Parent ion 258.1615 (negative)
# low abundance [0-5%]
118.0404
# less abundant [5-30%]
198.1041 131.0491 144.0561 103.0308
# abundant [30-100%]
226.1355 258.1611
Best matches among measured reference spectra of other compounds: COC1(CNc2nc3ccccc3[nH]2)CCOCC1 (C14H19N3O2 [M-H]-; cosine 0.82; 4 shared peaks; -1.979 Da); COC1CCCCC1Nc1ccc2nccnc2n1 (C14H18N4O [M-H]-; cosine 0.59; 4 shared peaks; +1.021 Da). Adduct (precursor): [M-H]-. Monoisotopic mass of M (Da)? 259.1685. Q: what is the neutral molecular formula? C15H21N3O. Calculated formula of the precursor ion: C15H20N3O-. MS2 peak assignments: 226.1355 C14H16N3-, 198.1041 C12H12N3-, 144.0561 C8H6N3-, 103.0308 C6H3N2-. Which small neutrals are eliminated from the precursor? CH4O (methanol) to 226.1355. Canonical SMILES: COCCC1(CNc2ccc(C#N)nc2)CCCC1. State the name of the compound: 5-({[1-(2-methoxyethyl)cyclopentyl]methyl}amino)pyridine-2-carbonitrile. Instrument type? Bruker timsTOF Pro 2. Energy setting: 20 eV. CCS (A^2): 167.6.
